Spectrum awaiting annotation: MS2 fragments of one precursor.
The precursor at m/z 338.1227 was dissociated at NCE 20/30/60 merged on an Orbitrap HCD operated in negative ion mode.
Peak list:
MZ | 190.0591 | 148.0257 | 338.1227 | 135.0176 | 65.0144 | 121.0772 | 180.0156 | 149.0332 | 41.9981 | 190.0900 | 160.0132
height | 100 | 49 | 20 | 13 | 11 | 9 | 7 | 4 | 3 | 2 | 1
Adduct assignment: [M-H]-
State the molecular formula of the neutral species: C15H16F3N5O
Best-matching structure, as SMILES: Cc1cc(NC(=O)N2CCn3nc(C(F)(F)F)cc3C2)cc(C)n1
